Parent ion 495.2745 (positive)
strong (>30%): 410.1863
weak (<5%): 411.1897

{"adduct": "[M+H]+", "formula": "C31H34N4O2", "precursor_ion": "C31H35N4O2+", "fragments": "410.1863 C26H24N3O2+", "smiles": "CCN(C)C(=O)c1ccc2c(C(=Nc3ccc(CN4CCCCC4)cc3)c3ccccc3)c(O)[nH]c2c1", "instrument": "Orbitrap ID-X", "collision_energy": "NCE 15%"}
